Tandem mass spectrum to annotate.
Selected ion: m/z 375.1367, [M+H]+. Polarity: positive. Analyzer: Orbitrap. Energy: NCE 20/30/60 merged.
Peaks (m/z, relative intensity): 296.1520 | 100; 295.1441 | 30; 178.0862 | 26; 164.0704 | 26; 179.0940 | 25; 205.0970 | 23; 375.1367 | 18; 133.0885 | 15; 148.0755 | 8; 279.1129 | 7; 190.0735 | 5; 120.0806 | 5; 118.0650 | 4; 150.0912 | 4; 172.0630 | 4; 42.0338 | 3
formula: C19H22N2O4S
smiles: COc1ccc(C2=NN(S(C)(=O)=O)C(c3cccc(C)c3)C2)cc1OC
